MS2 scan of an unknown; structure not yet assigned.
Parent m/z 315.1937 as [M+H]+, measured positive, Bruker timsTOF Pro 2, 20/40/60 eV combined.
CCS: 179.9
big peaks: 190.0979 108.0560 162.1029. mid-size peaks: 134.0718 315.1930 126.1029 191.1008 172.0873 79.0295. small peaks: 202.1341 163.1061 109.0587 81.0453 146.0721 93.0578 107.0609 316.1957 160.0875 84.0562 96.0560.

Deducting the [M+H]+ adduct from the precursor gives 315.1937 - 1.0073 = 314.1864 Da.
The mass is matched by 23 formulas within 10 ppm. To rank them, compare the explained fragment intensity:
C16H22N6O +2.9 ppm, 93%
C20H26O3 -5.6 ppm, 88%
C18H25F3O +2.1 ppm, 85%
C13H23FN6O2 -0.7 ppm, 54%
C15H26N2O5 +7.2 ppm, 54%
m/z 79.0295 is explained by C16H22N6O as C4H3N2+; no subformula of C20H26O3 matches it.
We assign C16H22N6O, which fits the MS/MS peaks best (+2.9 ppm; RDBE = 9).
Main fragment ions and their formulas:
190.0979 C10H12N3O+, loss of C6H11N3
172.0873 C10H10N3+, loss of C6H13N3O
162.1029 C9H12N3+, loss of C7H11N3O
134.0718 C7H8N3+, loss of C9H15N3O
126.1029 C6H12N3+, loss of C10H11N3O
108.0560 C5H6N3+, loss of C11H17N3O
79.0295 C4H3N2+, loss of C12H20N4O
Possible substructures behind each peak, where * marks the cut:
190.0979 *C(=O)C1CCN(c2cnccn2)CC1
162.1029 *C1CCN(c2cnccn2)CC1
126.1029 *Nc1cc(CCC)[nH]n1
79.0295 *c1cnccn1
Conclusion: N-(5-propyl-1H-pyrazol-3-yl)-1-(pyrazin-2-yl)piperidine-4-carboxamide, C16H22N6O, CCCc1cc(NC(=O)C2CCN(c3cnccn3)CC2)n[nH]1.
